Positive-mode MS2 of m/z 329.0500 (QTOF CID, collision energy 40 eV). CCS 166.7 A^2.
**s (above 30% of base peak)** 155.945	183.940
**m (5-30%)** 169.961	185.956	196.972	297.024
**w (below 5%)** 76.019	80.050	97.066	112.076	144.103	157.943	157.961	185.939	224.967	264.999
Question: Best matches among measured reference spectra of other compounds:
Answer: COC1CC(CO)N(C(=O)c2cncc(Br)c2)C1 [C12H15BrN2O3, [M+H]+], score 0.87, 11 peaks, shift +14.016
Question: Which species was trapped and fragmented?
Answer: [M+H]+
Question: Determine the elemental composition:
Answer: C13H17BrN2O3
Question: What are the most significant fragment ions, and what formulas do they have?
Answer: 297.024 C12H14BrN2O2+; 196.972 C7H6BrN2+; 185.956 C6H5BrNO+; 183.940 C6H3BrNO+; 155.945 C5H3BrN+
Question: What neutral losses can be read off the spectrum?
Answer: CH4O (methanol) to 297.024
Question: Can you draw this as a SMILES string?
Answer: COCC1CC(OC)CN1C(=O)c1cncc(Br)c1
